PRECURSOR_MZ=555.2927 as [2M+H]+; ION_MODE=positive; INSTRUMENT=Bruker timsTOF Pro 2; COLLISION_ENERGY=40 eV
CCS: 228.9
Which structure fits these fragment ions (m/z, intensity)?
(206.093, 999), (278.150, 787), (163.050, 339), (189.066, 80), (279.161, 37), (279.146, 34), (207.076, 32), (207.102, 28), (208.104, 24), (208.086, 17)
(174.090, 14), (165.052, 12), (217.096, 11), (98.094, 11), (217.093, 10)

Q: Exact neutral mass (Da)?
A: 277.1426
Q: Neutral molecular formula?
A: C14H19N3O3
Q: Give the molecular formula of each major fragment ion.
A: 278.150 C14H20N3O3+; 207.076 C10H11N2O3+; 206.093 C10H12N3O2+; 189.066 C10H9N2O2+; 163.050 C8H7N2O2+
Q: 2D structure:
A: CC1(C)COCCN1C(=O)c1cccc(NC(N)=O)c1
